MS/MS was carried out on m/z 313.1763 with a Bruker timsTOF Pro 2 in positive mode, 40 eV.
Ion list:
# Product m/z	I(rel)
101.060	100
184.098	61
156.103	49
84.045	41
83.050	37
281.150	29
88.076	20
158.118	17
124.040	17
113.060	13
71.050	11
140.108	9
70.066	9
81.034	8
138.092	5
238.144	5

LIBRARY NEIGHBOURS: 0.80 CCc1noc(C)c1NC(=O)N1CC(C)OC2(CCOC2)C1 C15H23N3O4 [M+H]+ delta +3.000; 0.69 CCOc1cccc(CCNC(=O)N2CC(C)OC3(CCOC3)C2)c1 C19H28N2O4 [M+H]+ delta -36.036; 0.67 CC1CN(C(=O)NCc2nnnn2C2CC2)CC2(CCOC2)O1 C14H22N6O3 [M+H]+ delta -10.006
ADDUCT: [M+H]+
FORMULA: C15H24N2O5
FRAGMENTS: 184.098 C9H14NO3+, 156.103 C8H14NO2+, 101.060 C5H9O2+
SMILES: COC(=O)C1(CNC(=O)N2CC(C)OC3(CCOC3)C2)CC1
